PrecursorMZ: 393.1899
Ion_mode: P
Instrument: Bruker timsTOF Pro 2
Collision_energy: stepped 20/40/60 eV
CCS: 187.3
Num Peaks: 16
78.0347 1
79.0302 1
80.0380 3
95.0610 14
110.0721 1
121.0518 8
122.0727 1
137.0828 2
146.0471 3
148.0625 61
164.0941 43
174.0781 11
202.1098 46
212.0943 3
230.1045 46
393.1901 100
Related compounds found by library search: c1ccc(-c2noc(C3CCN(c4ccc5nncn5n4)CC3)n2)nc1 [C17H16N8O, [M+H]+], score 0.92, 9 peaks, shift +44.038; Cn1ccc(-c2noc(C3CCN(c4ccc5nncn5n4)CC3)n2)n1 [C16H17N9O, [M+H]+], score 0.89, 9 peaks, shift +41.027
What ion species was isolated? [M+H]+
Formulas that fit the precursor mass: C18H20N10O (+1.2 ppm), C15H21FN10O2 (-1.7 ppm), C17H29F5O2S (+4.5 ppm), C10H27ClF2N10S (+7.3 ppm), C18H31ClFN2O2P (+7.8 ppm); 93 CHNOPSFCl formulas within 10 ppm
Elemental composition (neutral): C18H20N10O
Exercise: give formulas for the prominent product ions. 230.1045 C11H12N5O+, 202.1098 C10H12N5+, 148.0625 C6H6N5+
Canonical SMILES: n1oc(C2CCN(c3ccc4nncn4n3)CC2)nc1-c1cnc(N(C)C)cn1
